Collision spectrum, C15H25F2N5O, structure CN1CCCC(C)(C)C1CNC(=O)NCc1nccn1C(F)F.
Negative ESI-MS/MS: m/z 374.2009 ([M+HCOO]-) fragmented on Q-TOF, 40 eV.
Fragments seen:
- 5–30 %: 278.198 [C14H24N5O-]
- > 30 %: 96.057 [C4H6N3-]
Collision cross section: 189.1
